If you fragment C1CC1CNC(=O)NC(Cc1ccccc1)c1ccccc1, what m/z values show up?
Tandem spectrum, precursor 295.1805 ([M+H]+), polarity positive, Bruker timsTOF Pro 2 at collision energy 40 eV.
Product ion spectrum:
166.0783 100
103.0545 83
181.1018 60
165.0705 47
179.0861 23
153.0704 10
77.0385 6
141.0700 5
72.0807 4
178.0784 3
115.0546 2
Collision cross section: 170.9
